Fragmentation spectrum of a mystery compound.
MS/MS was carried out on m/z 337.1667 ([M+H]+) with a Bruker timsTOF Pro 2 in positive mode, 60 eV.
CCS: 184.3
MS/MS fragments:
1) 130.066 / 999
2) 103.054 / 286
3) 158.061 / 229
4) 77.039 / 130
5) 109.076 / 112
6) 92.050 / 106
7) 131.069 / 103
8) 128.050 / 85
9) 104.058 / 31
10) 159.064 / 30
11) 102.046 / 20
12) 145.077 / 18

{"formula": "C19H20N4O2", "smiles": "Cc1cccc(NC(=O)CCNC(=O)c2cccc3c2ccn3C)n1"}
